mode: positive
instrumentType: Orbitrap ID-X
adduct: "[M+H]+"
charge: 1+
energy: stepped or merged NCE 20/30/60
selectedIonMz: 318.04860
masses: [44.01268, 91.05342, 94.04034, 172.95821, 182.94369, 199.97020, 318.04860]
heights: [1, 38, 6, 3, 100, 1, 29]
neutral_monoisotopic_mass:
317.0415
Molecular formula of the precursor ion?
C16H17BrNO+
Peak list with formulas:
182.94369 C7H4BrO+, 91.05342 C7H7+
Which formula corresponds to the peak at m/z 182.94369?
C7H4BrO+
Assign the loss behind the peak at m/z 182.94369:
C9H13N
Which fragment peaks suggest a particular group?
91.05342 = benzyl/tropylium
Chemical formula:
C16H16BrNO
Index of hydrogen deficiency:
9
Annotated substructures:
amide; benzene ring; aryl bromide
Q: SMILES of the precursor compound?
O=C(NCCCc1ccccc1)c1ccccc1Br
